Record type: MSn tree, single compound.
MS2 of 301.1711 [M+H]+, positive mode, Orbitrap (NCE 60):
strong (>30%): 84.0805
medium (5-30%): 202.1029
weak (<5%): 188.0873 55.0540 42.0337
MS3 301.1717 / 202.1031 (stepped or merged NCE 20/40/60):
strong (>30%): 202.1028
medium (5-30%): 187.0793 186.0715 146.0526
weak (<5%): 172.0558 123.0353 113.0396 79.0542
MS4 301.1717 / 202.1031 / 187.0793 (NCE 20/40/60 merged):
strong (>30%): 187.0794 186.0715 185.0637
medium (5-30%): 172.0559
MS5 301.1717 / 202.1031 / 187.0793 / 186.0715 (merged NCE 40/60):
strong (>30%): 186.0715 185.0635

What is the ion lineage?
C18H22FN2O+, minus C5H9NO gives C13H13FN+, minus CH3 gives C12H10FN+, minus H gives C12H9FN+
Question: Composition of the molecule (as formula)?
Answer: C18H21FN2O
Question: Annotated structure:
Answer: Cc1cc(C(=O)CN2CCCC2)c(C)n1-c1ccc(F)cc1
